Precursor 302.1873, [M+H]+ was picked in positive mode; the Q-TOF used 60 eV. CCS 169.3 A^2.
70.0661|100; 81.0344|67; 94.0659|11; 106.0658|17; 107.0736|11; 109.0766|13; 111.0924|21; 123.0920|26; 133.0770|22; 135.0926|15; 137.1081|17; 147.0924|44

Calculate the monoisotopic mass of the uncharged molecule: 301.1790
Which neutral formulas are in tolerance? C16H28ClNO2 (-2.8 ppm), C17H23N3O2 (+3.3 ppm), C14H24F5N (-9.5 ppm); 16 CHNOPSFCl formulas within 10 ppm
Which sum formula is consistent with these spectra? C17H23N3O2
What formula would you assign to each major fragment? 147.0924 C9H11N2+; 133.0770 C8H9N2+; 123.0920 C7H11N2+; 81.0344 C5H5O+; 70.0661 C4H8N+
Informative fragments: 70.0661 = pyrrolinium (proline/pyrrolidine immonium)
Groups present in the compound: amide; pyrrolidine; furan; pyrazole
Proper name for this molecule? 3-(furan-2-yl)-1-[2-(1,3,5-trimethyl-1H-pyrazol-4-yl)pyrrolidin-1-yl]propan-1-one
Structure, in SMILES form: c1(C)c(C2CCCN2C(=O)CCc2ccco2)c(C)nn1C
